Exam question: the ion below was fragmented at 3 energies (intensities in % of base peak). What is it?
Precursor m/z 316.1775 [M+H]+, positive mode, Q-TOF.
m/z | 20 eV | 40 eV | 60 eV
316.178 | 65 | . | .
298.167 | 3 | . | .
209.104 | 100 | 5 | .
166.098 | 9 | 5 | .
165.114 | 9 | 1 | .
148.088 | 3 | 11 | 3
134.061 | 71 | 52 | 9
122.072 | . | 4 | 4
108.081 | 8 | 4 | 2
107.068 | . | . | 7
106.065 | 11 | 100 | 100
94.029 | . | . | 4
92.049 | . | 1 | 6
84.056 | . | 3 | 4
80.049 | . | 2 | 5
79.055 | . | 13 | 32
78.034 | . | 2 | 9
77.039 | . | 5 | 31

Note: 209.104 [C9H13N4O2+] is the top peak at low CE, replaced by 106.065 [C7H8N+] once the energy is high.
Which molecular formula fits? C16H21N5O2. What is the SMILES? Cc1n[nH]c(C2CCC(CNC(=O)c3cccn3C3CC3)O2)n1.
